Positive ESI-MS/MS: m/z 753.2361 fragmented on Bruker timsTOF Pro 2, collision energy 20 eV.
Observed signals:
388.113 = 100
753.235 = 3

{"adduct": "[2M+Na]+", "neutral_mass": "365.1232", "formula": "C17H23N3O2S2"}
